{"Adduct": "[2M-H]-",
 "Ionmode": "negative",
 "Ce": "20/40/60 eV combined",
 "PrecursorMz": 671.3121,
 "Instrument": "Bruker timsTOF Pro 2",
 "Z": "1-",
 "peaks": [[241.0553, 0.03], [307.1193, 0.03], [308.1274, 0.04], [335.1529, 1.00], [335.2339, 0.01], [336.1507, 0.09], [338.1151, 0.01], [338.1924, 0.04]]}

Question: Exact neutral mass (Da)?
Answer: 336.1586
Question: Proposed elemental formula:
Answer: C19H20N4O2
Question: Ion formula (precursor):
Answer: C38H39N8O4-
Question: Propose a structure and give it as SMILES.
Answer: CCn1c(C2CCCN2C(=O)c2cc[nH]c(=O)c2)nc2ccccc21
